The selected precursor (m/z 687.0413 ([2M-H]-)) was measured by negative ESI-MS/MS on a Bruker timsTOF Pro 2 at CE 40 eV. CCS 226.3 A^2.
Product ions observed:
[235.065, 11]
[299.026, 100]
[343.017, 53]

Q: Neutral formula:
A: C13H13ClN2O5S
Q: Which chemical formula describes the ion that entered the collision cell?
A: C26H25Cl2N4O10S2-
Q: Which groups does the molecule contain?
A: carboxylic acid; methoxy; nitrile; sulfonamide; benzene ring; pyrrolidine; aryl chloride
Q: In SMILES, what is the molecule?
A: C1CC(OC)(C(=O)O)CN1S(=O)(=O)c1cc(Cl)ccc1C#N
Q: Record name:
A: 1-(5-chloro-2-cyanobenzenesulfonyl)-3-methoxypyrrolidine-3-carboxylic acid
